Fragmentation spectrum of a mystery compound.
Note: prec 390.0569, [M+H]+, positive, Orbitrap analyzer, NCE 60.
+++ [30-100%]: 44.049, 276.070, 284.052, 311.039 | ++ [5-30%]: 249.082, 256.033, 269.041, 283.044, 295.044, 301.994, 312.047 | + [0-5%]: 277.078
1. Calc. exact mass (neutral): 389.0498
2. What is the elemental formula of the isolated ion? C19H15Cl2FN3O+
3. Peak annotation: 283.044 C16H9ClFN2+, 256.033 C15H8ClFN+, 44.049 C2H6N+
4. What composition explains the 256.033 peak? C15H8ClFN+
5. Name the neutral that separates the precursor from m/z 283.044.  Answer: C3H6ClNO
6. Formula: C19H14Cl2FN3O
7. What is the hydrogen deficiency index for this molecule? 13
8. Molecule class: Harmala alkaloids
9. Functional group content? lactam; secondary amine; benzene ring; indole; aryl fluoride; aryl chloride
10. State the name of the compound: Cipargamin
11. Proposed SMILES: CC1Cc2c([nH]c3cc(Cl)c(F)cc23)C2(N1)C(=O)Nc1ccc(Cl)cc12
